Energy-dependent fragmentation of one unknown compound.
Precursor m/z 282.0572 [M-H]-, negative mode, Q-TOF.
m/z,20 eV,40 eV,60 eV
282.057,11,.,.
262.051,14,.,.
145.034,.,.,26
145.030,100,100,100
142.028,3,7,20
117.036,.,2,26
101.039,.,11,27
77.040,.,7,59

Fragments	262.051 C16H8NO3-, 145.030 C9H5O2-, 142.028 C9H4NO-, 101.039 C8H5-, 77.040 C6H5-
Formula	C16H10FNO3
Smiles	c1cccc(NC(=O)c2cc(=O)c3ccccc3o2)c1F
Name	N-(2-fluorophenyl)-4-oxo-4H-chromene-2-carboxamide
